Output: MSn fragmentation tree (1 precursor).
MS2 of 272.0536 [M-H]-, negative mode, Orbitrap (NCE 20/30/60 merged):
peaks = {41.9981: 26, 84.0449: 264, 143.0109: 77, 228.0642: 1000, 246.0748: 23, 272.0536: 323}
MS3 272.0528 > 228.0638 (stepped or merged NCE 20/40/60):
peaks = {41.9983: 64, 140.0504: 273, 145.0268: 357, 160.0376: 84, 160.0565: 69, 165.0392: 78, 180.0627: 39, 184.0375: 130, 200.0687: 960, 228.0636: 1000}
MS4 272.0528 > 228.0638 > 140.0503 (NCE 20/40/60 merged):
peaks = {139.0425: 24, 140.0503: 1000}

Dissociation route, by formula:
C12H9F3NO3- -(CO2)-> C11H9F3NO- -(CH3F3O)-> C10H6N-
FORMULA: C12H10F3NO3
SMILES: O=C(O)c1cc(N2CCCC2=O)cc(C(F)(F)F)c1
